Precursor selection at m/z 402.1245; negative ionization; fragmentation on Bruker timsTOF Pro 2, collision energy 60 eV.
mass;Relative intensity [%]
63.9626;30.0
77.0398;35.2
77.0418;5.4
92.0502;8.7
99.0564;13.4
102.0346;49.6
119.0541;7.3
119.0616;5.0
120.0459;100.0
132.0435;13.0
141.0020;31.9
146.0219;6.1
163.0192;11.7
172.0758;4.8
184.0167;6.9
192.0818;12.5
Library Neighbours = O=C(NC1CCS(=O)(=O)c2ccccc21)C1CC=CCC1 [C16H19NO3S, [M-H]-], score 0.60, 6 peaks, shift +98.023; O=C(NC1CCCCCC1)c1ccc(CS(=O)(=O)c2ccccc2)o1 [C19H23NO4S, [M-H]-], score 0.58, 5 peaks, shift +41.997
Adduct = [M-H]-
Formula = C18H21N5O4S
Rdbe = 11
Groups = amide; lactam; sulfonamide; benzene ring; piperazine; alkyne
Smiles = C#CCCC1(CCNC(=O)c2cccc(S(=O)(=O)N3CCNC(=O)C3)c2)N=N1
